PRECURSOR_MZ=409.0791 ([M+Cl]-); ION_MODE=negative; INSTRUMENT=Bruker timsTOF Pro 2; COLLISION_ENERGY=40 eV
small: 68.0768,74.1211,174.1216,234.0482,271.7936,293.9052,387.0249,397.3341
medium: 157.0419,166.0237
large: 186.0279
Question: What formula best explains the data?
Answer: C17H13F3N6O
Question: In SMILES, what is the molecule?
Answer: N#Cc1cccc(CNC(=O)NCc2nnc3ccc(C(F)(F)F)cn23)c1
